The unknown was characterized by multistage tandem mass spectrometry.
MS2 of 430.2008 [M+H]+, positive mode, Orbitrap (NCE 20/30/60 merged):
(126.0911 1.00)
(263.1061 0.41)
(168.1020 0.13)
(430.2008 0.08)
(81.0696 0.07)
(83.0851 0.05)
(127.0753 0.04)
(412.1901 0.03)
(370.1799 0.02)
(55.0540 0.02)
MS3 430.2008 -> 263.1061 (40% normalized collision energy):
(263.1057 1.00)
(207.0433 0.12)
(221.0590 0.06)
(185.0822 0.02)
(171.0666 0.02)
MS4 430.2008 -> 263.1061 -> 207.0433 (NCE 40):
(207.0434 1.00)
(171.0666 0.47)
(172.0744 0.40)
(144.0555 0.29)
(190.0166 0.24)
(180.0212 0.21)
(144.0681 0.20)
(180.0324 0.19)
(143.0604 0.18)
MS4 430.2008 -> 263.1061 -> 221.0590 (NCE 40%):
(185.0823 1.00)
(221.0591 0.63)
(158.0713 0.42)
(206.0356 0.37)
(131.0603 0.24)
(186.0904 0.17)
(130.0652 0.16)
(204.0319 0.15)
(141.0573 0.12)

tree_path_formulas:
C22H29ClN5O2+ -(C9H13NO2)-> C13H16ClN4+ -(C4H8)-> C9H8ClN4+
C22H29ClN5O2+ -(C9H13NO2)-> C13H16ClN4+ -(C3H6)-> C10H10ClN4+
FORMULA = C22H28ClN5O2
SMILES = CC(=O)NC1CCCC(C(=O)Nc2cc(-c3cnn4c3CC(C)(C)C4)c(Cl)cn2)C1
